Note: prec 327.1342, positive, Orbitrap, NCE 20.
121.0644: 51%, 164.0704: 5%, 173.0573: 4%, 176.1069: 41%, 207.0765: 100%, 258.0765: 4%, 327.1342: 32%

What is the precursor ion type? [M+H]+
Formulas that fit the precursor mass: C9H20FN6O4P (+0.5 ppm), C18H24ClFS (-0.6 ppm), C18H18N2O4 (+0.8 ppm), C12H19N6O3P (+4.0 ppm), C13H27ClN2OS2 (+4.9 ppm); 26 CHNOPSFCl formulas within 5 ppm
Which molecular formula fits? C18H18N2O4
Annotate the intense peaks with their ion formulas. 207.0765 C10H11N2O3+; 176.1069 C11H14NO+; 164.0704 C9H10NO2+; 121.0644 C8H9O+
Structure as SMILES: COc1ccccc1CN(C(=O)c1cncc(C(=O)O)c1)C1CC1
